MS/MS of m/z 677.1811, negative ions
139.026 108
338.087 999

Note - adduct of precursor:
[2M-H]-
Provide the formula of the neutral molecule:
C14H12F3N5O2
Annotated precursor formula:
C28H23F6N10O4-
Peak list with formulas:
338.087 C14H11F3N5O2-, 139.026 C4H3N4O2-
Canonical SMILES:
O=C(NCc1n[nH]c(=O)[nH]1)c1cc2cc(C(F)(F)F)ccc2n1C
Exam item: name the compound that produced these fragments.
1-methyl-N-[(5-oxo-4,5-dihydro-1H-1,2,4-triazol-3-yl)methyl]-5-(trifluoromethyl)-1H-indole-2-carboxamide
Which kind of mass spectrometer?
Bruker timsTOF Pro 2
Collision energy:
40 eV
CCS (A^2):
234.1
